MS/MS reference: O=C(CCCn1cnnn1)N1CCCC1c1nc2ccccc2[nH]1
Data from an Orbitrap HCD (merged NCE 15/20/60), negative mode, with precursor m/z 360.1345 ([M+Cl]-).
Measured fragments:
69.020 5 CHN4-
117.046 12 C7H5N2-
158.072 4 C9H8N3-
186.103 100 C11H12N3-
296.151 5
324.157 95 C16H18N7O-
